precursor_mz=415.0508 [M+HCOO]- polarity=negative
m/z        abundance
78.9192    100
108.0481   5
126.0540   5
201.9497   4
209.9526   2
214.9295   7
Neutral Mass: 370.0528
Formula: C15H19BrN2O4
Diagnostic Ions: 78.9192 = bromide
Smiles: CNC(=O)CC1CN(C(=O)c2c(Br)cccc2OC)CC1O
Instrument: Bruker timsTOF Pro 2
Collision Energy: 40 eV
Ccs: 185.5
